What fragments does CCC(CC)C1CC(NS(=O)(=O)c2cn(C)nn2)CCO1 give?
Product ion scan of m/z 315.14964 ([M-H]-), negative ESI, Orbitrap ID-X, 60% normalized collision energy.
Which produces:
58.02934:6 63.96194:100[O2S-] 64.96976:6[HO2S-] 68.05006:3[C4H6N-] 77.97759:3[CH2O2S-] 79.95688:2[O3S-] 99.08111:3[C6H11O-] 138.12831:6[C9H16N-]
